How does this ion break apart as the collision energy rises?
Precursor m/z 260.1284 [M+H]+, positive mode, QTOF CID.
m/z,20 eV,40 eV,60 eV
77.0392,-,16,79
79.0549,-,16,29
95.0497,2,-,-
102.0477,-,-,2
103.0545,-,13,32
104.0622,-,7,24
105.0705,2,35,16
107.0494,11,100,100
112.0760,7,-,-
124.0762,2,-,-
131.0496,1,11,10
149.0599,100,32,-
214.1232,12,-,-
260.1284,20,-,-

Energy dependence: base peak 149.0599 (C9H9O2+) at low CE -> 107.0494 (C7H7O+) at high CE.
FRAGMENTS: 214.1232 C14H16NO+; 149.0599 C9H9O2+; 131.0496 C9H7O+; 107.0494 C7H7O+; 105.0705 C8H9+; 104.0622 C8H8+; 103.0545 C8H7+; 79.0549 C6H7+
FORMULA: C15H17NO3
SMILES: C1=CCC(C(=O)NCc2ccc(CC(=O)O)cc2)C1
NAME: 2-(4-{[(cyclopent-3-en-1-yl)formamido]methyl}phenyl)acetic acid
